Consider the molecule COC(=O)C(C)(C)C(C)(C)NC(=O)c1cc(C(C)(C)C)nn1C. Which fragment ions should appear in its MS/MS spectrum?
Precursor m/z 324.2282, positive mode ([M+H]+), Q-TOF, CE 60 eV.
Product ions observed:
81.0450	48
83.0606	100
109.0403	24
109.0765	11
122.0845	6
123.0927	41
126.0668	34
137.1081	14
138.1068	6
150.1034	9
151.0875	9
152.0827	33
165.1031	7
166.0980	49
167.1054	25
182.1298	19
